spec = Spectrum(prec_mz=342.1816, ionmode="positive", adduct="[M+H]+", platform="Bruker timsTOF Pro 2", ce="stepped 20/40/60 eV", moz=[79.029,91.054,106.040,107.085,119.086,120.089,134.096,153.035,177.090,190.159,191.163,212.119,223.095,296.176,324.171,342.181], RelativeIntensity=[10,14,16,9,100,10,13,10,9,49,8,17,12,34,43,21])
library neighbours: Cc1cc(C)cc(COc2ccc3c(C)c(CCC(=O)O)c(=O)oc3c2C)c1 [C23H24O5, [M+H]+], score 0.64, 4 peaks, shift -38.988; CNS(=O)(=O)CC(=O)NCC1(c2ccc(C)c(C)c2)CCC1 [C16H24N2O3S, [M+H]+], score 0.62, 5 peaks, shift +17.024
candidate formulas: C19H23N3O3 (+1.1 ppm), C9H21F6N7 (-5.7 ppm), C11H28ClN7OS (-6.3 ppm), C14H29F2N3S2 (-8.1 ppm), C14H21F2N7O (-9.5 ppm); 42 CHNOPSFCl formulas within 10 ppm
formula: C19H23N3O3
neutral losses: H2O (water) to 324.171
diagnostic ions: 91.054 = benzyl/tropylium
smiles: Cc1cccc(C)c1CN(CC(C)C)C(=O)c1cnc(C(=O)O)cn1
